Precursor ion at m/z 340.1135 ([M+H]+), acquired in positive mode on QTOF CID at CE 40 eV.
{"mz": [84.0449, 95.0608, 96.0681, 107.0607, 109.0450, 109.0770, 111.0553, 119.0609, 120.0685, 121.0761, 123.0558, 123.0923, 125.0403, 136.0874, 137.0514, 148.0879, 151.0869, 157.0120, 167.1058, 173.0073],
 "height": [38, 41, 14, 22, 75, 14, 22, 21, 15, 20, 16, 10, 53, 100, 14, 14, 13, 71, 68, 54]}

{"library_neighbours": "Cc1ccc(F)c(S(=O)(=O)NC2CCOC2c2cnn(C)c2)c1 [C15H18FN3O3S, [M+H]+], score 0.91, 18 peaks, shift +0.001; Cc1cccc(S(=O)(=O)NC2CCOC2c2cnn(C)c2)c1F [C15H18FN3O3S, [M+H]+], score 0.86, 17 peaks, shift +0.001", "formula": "C15H18FN3O3S", "fragments": "157.0120 C7H6FOS+, 136.0874 C7H10N3+, 109.0450 C7H6F+", "diagnostic_ions": "109.0450 = fluorobenzyl", "smiles": "Cc1ccc(S(=O)(=O)NC2CCOC2c2cnn(C)c2)c(F)c1"}
